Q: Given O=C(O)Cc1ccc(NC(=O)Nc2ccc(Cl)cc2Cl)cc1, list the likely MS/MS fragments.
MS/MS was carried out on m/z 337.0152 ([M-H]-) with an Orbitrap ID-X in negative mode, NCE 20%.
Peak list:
132.046 100
159.973 42
150.056 15
176.036 6
